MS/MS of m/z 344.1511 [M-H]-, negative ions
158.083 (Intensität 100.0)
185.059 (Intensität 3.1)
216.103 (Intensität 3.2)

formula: C19H23NO5
precursor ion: C19H22NO5-
smiles: c12cc(C)c(C)cc1occ2CC(=O)N(CC(=O)O)C1CCOCC1
instrument: Bruker timsTOF Pro 2
collision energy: 40 eV
ccs: 190.4
